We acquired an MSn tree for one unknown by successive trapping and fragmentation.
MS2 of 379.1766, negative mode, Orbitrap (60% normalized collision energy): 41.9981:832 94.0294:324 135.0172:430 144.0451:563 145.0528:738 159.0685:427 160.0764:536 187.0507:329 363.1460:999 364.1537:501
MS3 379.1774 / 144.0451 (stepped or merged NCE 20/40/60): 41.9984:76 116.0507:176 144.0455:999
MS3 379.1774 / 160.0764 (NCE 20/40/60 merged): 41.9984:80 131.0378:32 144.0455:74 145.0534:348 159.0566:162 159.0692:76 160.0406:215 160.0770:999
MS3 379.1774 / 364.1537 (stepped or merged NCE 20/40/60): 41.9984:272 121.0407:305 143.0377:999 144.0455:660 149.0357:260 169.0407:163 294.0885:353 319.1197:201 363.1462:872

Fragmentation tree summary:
C21H23N4O3-, minus C12H17N3O2 gives C9H6NO-
C21H23N4O3-, minus C11H13N3O2 gives C10H10NO-
C21H23N4O3-, minus CH3 gives C20H20N4O3-
1. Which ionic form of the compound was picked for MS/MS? [M-H]-
2. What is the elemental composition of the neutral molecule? C21H24N4O3
3. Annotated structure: CC1(C)C(=O)Nc2cc(C(=O)NCc3cccc(N4CCOCC4)n3)ccc21
